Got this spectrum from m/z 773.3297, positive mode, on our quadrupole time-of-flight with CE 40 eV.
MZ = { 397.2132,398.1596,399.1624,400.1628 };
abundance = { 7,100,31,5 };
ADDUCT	[2M+Na]+
FORMULA	C21H21N5O2
FRAGMENTS	398.1596 C21H21N5NaO2+
